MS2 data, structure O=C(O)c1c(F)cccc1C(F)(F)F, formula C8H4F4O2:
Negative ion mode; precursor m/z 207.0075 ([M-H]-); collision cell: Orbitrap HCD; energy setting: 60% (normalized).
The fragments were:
68.9953 26
73.0079 112
92.9952 357
116.9953 100
123.0047 123
143.0108 999
